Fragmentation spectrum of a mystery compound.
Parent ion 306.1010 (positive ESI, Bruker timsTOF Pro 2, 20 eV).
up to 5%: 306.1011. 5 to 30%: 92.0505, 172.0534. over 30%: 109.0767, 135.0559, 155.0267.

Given [M+H]+, one obtains M = 306.1010 - 1.0073 = 305.0937 Da.
Formula: C15H16ClN3O2, +2.0 ppm, RDBE 9 (one of 50 candidates at 10 ppm).
With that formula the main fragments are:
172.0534 C8H11ClNO+, loss of C7H6N2O
155.0267 C8H8ClO+, loss of C7H9N3O
135.0559 C7H7N2O+, loss of C8H10ClNO
109.0767 C6H9N2+, loss of C9H8ClNO2
92.0505 C6H6N+, loss of C9H11ClN2O2
It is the C15H16ClN3O2 compound drawn as COc1cccc(Cl)c1CNC(=O)NCc1ccccn1.
